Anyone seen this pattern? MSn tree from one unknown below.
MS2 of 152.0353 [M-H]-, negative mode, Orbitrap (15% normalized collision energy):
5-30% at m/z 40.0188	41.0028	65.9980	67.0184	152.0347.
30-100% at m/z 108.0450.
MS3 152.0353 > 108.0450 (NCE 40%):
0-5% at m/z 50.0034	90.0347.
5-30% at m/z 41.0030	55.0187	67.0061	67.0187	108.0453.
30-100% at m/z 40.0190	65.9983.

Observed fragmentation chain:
C7H6NO3- -(CO2)-> C6H6NO-
{"formula": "C7H7NO3", "smiles": "c1(C2CC2)oncc1C(=O)O", "name": "5-Cyclopropylisoxazole-4-carboxylic acid"}
